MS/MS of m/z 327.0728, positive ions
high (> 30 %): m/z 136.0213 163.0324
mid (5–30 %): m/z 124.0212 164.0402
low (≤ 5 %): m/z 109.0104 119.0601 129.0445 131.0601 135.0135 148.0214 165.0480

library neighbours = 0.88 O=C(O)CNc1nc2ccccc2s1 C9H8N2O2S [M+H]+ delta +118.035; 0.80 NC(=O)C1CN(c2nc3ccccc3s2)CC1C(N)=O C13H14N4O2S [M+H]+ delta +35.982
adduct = [M+H]+
formula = C16H14N4S2
rdbe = 12
name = 3-[2-(2H-1,4-benzothiazin-3-yl)hydrazino]-2H-1,4-benzothiazine
smiles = c1ccc2c(c1)N=C(NNC1=Nc3ccccc3SC1)CS2
instrument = Orbitrap ID-X
collision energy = NCE 60%
